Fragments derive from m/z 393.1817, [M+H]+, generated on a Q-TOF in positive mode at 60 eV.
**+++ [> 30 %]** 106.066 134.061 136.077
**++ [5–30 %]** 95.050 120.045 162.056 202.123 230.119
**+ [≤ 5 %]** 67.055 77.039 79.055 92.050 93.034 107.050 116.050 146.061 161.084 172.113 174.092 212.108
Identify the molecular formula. C23H24N2O4
What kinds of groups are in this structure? amide; benzene ring
Output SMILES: O=C(C1CCC(C(=O)N2CCOc3ccccc32)C1)N1CCOc2ccccc21
